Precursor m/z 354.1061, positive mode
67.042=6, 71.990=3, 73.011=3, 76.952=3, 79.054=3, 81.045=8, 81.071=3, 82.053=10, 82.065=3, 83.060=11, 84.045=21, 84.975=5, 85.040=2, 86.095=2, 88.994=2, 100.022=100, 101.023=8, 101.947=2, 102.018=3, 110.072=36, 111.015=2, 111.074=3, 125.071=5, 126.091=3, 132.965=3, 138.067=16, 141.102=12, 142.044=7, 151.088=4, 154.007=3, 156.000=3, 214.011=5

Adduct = [M+H]+
Formula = C14H19N5O2S2
Fragments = 141.102 C7H13N2O+; 83.060 C4H7N2+; 82.053 C4H6N2+
Smiles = CC(C)(C)c1cc(NC(=O)CSc2nnc(NC3CC3)s2)on1
Instrument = Bruker timsTOF Pro 2
Collision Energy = 60 eV
Ccs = 188.4
